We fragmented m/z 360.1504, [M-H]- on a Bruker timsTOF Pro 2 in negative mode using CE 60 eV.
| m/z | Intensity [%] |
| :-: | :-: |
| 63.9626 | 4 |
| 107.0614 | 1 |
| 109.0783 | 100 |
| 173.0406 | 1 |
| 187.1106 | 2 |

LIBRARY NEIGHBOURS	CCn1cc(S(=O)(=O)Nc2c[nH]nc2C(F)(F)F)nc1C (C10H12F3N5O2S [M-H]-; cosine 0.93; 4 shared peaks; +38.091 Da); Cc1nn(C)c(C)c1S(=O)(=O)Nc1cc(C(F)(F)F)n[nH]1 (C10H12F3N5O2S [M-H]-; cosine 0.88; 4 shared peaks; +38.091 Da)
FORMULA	C17H23N5O2S
FRAGMENTS	109.0783 C6H9N2-, 63.9626 O2S-
SMILES	CCCn1cnc(S(=O)(=O)Nc2ccc3[nH]c(C(C)(C)C)nc3c2)c1
NAME	N-(2-tert-butyl-1H-1,3-benzodiazol-5-yl)-1-propyl-1H-imidazole-4-sulfonamide
